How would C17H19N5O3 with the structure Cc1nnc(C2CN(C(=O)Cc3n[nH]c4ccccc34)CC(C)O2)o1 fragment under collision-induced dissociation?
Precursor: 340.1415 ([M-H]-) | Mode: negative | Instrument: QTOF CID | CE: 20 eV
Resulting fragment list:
large, > 30 %: m/z 214.0987 / 340.1419
medium, 5–30 %: m/z 83.0249 / 125.0358 / 131.0615 / 157.0412 / 256.1096
CCS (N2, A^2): 180.2
